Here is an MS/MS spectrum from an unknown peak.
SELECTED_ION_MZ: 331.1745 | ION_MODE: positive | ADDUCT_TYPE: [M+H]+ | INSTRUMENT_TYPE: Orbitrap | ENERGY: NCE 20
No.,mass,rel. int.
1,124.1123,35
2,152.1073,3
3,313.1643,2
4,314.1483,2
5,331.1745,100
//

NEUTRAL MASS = 330.1667
PRECURSOR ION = C15H22F3N4O+
FRAGMENTS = 124.1123 C8H14N+
FORMULA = C15H21F3N4O
RDBE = 6
SMILES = Cn1nc(CNC(=O)C23CCCCC2NCC3)cc1C(F)(F)F
